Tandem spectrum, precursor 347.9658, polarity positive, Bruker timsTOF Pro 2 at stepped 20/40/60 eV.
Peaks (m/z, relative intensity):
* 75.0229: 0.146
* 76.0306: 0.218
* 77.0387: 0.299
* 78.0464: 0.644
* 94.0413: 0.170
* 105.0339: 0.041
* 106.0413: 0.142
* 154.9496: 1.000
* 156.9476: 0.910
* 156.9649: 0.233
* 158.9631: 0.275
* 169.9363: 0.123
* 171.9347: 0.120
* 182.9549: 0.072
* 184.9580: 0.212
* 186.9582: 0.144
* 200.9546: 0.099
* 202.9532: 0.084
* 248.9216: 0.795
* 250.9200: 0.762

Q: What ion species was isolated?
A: [M+H]+
Q: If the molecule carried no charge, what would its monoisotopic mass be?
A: 346.9575
Q: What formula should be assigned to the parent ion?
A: C10H11BrN3O4S+
Q: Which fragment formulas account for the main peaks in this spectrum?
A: 248.9216 C7H6BrO3S+; 184.9580 C7H6BrO+; 156.9649 C6H6Br+; 154.9496 C6H4Br+; 78.0464 C6H6+; 77.0387 C6H5+; 76.0306 C6H4+; 75.0229 C6H3+
Q: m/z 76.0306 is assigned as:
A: C6H4+
Q: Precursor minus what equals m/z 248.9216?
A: C3H5N3O
Q: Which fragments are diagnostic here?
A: 77.0387 = phenyl
Q: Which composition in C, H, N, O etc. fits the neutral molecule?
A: C10H10BrN3O4S
Q: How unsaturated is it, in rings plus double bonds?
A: 7
Q: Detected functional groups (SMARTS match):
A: methoxy, aniline nitrogen, sulfonamide, benzene ring, aryl bromide
Q: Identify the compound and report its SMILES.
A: COc1ccc(Br)cc1S(=O)(=O)Nc1noc(C)n1
